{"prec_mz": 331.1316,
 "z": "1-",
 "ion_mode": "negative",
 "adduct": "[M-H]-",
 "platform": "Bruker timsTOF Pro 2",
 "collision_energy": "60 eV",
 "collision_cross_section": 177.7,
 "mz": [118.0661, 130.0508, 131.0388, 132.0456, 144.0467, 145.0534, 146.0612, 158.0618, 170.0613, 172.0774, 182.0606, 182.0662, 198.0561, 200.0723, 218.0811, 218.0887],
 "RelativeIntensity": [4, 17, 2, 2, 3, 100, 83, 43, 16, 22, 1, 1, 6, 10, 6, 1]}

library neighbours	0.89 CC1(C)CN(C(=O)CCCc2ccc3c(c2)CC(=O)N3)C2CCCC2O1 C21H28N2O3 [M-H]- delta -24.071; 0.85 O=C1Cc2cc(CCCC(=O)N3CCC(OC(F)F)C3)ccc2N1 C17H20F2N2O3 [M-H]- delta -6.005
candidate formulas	C15H25O6P (0.0 ppm), C9H25ClN6O3S (-2.6 ppm), C12H26F2N2O2S2 (-4.5 ppm), C17H20N2O5 (+5.0 ppm), C14H22ClFN4O2 (-8.0 ppm); 58 CHNOPSFCl formulas within 10 ppm
formula	C17H20N2O5
rdbe	9
smiles	O=C1Cc2cc(CCCC(=O)N3CCOCC3C(=O)O)ccc2N1
